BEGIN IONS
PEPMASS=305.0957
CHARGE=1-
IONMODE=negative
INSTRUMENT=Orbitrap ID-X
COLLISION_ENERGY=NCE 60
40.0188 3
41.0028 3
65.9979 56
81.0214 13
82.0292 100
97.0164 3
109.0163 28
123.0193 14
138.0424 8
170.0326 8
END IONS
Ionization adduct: [M-H]-. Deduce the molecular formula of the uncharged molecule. C15H18N2O3S. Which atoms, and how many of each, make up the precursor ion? C15H17N2O3S-. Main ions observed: 109.0163 C5H3NO2-, 82.0292 C4H4NO-, 65.9979 C3NO-. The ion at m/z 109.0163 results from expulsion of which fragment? C10H14NOS. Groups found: amide, thiophene. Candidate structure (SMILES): Cc1oncc1C(=O)NCC1(c2cccs2)CCOCC1.
